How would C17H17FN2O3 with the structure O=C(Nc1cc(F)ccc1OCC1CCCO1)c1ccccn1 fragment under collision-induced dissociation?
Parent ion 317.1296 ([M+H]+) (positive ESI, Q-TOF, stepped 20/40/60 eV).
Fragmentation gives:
strong (>30%): 78.034 [C5H4N+] 85.065 [C5H9O+] 215.062 [C12H8FN2O+] 233.072 [C12H10FN2O2+] 317.130 [C17H18FN2O3+]
medium (5-30%): 67.055 [C5H7+] 106.029 299.119 [C17H16FN2O2+]
weak (<5%): 65.039 [C5H5+] 194.098 [C11H13FNO+]
CCS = 168.1
